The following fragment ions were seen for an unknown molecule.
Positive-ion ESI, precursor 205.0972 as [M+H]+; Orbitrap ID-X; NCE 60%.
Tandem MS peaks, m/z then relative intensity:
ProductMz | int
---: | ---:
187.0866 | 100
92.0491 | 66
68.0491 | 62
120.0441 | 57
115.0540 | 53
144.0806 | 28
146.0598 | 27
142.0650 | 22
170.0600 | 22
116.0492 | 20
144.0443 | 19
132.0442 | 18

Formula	C11H12N2O2
Smiles	OCCCc1nc(O)c2ccccc2n1
Name	Pegamine
